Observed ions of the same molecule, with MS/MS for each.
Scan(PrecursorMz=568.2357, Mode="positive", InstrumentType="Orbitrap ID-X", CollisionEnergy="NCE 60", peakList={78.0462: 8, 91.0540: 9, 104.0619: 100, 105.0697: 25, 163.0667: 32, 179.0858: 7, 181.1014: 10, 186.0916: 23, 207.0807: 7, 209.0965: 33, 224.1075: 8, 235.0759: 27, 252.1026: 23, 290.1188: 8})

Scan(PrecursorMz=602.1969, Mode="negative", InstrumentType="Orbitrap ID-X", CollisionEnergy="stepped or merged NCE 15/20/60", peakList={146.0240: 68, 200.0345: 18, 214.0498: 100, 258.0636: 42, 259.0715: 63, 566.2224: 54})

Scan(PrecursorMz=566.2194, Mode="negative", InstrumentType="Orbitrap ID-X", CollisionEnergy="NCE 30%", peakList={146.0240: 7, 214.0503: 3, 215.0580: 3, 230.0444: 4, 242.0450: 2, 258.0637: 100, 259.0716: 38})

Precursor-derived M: 567.2284 from 568.2357 as [M+H]+; 567.2275 from 602.1969 as [M+Cl]-; 567.2267 from 566.2194 as [M-H]-.
Formula	C32H30FN5O4
Fragments	from the [M-H]- precursor, 259.0716 C13H11N2O4-; 214.0503 C12H8NO3-; 146.0240 C8H4NO2-
Name	Mezigdomide
Smiles	C1CN(Cc2ccc(COc3cccc4c3CN(C3CCC(=O)NC3=O)C4=O)cc2)CCN1c1ccc(C#N)cc1F
